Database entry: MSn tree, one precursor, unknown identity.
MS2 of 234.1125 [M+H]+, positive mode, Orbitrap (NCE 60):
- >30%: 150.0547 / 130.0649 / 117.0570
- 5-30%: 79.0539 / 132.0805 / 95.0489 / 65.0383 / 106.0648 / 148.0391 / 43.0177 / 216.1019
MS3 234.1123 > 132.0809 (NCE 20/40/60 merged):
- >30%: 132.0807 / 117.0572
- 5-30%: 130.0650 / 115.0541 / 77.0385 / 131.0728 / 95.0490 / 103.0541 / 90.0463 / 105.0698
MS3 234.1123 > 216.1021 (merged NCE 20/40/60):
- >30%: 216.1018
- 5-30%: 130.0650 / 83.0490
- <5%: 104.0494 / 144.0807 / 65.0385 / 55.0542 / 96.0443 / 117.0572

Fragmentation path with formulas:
C13H16NO3+ -(C4H6O3)-> C9H10N+
C13H16NO3+ -(H2O)-> C13H14NO2+
Q: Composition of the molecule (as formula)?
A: C13H15NO3
Q: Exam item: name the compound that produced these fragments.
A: 4-{8-oxa-3-azabicyclo[3.2.1]octan-3-yl}benzoic acid
Q: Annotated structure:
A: O=C(O)c1ccc(N2CC3CCC(C2)O3)cc1
